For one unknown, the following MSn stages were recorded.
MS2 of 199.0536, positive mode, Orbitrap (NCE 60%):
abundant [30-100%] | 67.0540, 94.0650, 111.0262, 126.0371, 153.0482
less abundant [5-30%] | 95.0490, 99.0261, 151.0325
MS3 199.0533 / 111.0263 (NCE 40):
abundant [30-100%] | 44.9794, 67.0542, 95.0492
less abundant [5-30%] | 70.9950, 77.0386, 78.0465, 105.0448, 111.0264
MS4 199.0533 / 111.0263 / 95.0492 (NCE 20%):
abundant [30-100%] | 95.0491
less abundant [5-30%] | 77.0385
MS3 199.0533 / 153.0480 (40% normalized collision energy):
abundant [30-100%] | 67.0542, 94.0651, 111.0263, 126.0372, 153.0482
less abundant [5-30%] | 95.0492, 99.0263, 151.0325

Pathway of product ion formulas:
C8H11N2O2S+, minus CH2O2 gives C7H9N2S+
Precursor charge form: [M+H]+
Molecular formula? C8H10N2O2S
Predicted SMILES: Nc1nc2c(s1)CCCC2C(=O)O
